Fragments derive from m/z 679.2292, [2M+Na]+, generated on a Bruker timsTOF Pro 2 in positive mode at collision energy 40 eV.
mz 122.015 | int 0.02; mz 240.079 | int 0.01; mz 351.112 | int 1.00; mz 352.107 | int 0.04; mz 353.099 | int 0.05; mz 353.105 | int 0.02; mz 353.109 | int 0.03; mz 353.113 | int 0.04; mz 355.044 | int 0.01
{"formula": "C13H20N4O4S"}
